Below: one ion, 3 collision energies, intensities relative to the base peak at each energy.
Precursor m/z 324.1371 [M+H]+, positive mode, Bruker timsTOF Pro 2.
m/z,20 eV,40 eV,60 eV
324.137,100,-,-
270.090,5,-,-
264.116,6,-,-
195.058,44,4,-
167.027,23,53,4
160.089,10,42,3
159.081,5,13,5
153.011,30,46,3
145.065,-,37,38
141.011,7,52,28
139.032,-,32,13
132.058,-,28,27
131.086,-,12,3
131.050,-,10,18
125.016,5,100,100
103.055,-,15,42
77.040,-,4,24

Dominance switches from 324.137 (C17H23ClNO3+) to 125.016 (C7H6Cl+) across the collision energy range.
{"fragments": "195.058 C11H12ClO+, 167.027 C9H8ClO+, 159.081 C11H11O+, 153.011 C8H6ClO+, 145.065 C10H9O+, 141.011 C7H6ClO+, 139.032 C8H8Cl+, 131.086 C10H11+", "formula": "C17H22ClNO3", "smiles": "O=C(O)CC1CCCN1Cc1cc(Cl)ccc1OCC1CC1"}
